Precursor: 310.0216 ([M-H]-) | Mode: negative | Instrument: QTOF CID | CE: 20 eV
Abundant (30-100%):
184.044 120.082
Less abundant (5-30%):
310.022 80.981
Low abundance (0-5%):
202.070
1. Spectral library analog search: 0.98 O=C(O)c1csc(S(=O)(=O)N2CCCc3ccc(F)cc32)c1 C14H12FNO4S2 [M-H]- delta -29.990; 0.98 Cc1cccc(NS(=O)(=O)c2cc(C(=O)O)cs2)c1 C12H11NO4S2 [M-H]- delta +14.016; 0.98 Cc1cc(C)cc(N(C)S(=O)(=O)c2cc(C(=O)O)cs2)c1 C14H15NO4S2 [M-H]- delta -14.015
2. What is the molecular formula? C13H13NO4S2
3. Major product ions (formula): 184.044 C8H10NO2S-; 120.082 C8H10N-; 80.981 C4HS-
4. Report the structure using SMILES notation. c1(NS(=O)(=O)c2cc(C(=O)O)cs2)ccc(C)c(C)c1
5. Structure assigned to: 5-[(3,4-dimethylphenyl)sulfamoyl]thiophene-3-carboxylic acid
